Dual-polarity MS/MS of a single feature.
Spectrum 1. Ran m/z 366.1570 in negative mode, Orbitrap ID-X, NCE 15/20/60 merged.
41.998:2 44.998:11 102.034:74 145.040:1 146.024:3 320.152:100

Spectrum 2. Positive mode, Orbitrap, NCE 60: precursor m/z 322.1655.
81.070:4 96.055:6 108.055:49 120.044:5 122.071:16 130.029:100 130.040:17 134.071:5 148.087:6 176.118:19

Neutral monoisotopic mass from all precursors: 321.1588 from 366.1570 as [M+HCOO]-, 321.1582 from 322.1655 as [M+H]+.
- Molecular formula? C18H19N5O
- Fragment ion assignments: from the [M+H]+ precursor, 176.118 C10H14N3+, 130.029 C8H4NO+, 122.071 C6H8N3+, 108.055 C5H6N3+, 96.055 C4H6N3+
- Structure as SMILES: N#Cc1ccc(C(=O)NCC2CCN(c3ncccn3)CC2)cc1
